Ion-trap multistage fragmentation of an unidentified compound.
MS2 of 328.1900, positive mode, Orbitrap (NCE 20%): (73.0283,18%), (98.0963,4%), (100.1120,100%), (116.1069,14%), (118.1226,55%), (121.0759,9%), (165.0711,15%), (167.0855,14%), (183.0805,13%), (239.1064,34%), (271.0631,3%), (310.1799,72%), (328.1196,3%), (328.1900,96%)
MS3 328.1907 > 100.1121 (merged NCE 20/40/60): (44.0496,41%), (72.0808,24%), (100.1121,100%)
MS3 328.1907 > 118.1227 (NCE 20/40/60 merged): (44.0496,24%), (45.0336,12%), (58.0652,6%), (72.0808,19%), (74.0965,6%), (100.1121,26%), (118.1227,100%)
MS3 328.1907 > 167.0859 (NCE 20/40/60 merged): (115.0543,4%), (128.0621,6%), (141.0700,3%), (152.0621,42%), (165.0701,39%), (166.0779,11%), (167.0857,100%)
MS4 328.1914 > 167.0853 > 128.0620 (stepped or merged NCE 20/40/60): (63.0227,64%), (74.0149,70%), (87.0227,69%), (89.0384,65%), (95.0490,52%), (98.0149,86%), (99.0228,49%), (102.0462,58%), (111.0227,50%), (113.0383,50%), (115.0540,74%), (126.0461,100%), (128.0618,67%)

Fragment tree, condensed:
C20H26NO3+ -(C14H12O3)-> C6H14N+
C20H26NO3+ -(C14H10O2)-> C6H16NO+
C20H26NO3+ -(C7H15NO3)-> C13H11+ -(C3H3)-> C10H8+
ADDUCT	[M+H]+
FORMULA	C20H25NO3
SMILES	CCN(CC)CCOC(=O)C(O)(c1ccccc1)c1ccccc1
NAME	Benactyzine
